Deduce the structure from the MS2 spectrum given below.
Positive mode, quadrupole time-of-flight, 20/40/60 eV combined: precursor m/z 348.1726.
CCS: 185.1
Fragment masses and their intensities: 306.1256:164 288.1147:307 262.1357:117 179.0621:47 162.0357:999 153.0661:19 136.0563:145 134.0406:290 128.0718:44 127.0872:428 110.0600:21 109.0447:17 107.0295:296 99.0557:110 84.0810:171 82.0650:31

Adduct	[M+H]+
Fragments	288.1147 C15H15FN3O2+, 162.0357 C9H5FNO+, 134.0406 C8H5FN+, 127.0872 C6H11N2O+, 84.0810 C5H10N+
Diagnostic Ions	84.0810 = tetrahydropyridinium (piperidine type)
Formula	C18H22FN3O3
Smiles	CC(C)OC(=O)N1CCC(NC(=O)c2cc3c(F)cccc3[nH]2)CC1
